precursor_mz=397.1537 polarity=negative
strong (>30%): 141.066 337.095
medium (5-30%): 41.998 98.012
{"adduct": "[M-H]-", "neutral_mass": "398.1608", "candidate_formulas": "C19H27ClN2O5 (+0.3 ppm), C13H27F5N4S2 (+3.1 ppm), C11H24F2N10S2 (+3.7 ppm); 63 CHNOPSFCl formulas within 5 ppm", "formula": "C19H27ClN2O5", "fragments": "337.095 C16H18ClN2O4-, 141.066 C6H9N2O2-, 41.998 CNO-", "diagnostic_ions": "41.998 = cyanate", "smiles": "COC(=O)CC(NC(=O)C(NC(=O)OC(C)C)C(C)C)c1ccc(Cl)cc1", "name": "(S,S)-Valifenalate", "instrument": "Orbitrap ID-X", "collision_energy": "stepped or merged NCE 15/20/60"}
